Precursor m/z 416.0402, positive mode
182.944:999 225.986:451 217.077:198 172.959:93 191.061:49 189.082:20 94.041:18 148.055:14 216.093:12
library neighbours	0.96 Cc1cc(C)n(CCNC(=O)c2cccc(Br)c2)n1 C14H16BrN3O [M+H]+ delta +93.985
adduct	[M+H]+
formula	C19H15BrFN3O2
precursor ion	C19H16BrFN3O2+
fragments	225.986 C9H9BrNO+; 217.077 C12H10FN2O+; 191.061 C10H8FN2O+; 182.944 C7H4BrO+
smiles	c1cc(-c2ccc(=O)n(CCNC(=O)c3cccc(Br)c3)n2)ccc1F
instrument	Orbitrap ID-X
collision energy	NCE 60
